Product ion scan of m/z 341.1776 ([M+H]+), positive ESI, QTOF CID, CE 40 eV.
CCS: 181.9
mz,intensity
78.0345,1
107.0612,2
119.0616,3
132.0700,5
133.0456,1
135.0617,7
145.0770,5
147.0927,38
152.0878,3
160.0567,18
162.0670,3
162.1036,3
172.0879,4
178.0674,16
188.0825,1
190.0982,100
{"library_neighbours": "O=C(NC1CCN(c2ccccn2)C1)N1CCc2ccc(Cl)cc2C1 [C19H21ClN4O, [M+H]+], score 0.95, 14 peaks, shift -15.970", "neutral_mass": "340.1699", "formula": "C19H21FN4O", "fragments": "190.0982 C10H12N3O+; 178.0674 C10H9FNO+; 160.0567 C10H7FN+", "groups": "urea, benzene ring, pyridine, pyrrolidine, aryl fluoride", "smiles": "O=C(NC1CCN(c2ccccn2)C1)N1CCc2ccc(F)cc2C1"}
